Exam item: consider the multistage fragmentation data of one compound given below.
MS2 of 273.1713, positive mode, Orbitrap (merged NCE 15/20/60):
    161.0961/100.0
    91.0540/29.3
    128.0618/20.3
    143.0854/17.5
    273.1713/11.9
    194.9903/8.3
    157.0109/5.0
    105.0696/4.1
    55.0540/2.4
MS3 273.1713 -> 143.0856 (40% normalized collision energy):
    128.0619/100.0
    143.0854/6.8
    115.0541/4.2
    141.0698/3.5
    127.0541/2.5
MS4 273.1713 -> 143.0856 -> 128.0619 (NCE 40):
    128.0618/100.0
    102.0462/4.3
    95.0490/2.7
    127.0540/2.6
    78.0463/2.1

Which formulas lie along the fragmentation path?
C15H21N4O+ -(C4H10N4O)-> C11H11+ -(CH3)-> C10H8+
ADDUCT	[M+H]+
FORMULA	C15H20N4O
SMILES	CN(Cc1ncn[nH]1)C(=O)c1ccccc1C(C)(C)C
